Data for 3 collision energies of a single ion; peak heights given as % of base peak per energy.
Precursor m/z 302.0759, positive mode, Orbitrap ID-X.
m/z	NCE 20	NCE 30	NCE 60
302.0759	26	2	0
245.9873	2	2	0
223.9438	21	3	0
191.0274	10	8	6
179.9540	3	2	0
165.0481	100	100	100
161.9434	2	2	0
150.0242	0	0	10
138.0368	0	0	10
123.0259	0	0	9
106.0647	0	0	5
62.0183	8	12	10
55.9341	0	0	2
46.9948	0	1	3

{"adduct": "[M+H]+", "formula": "C15H12FN3OS", "smiles": "Cc1ccc2nc(NC(=O)Nc3ccc(F)cc3)sc2c1", "name": "1-(4-fluorophenyl)-3-(6-methyl-1,3-benzothiazol-2-yl)urea"}
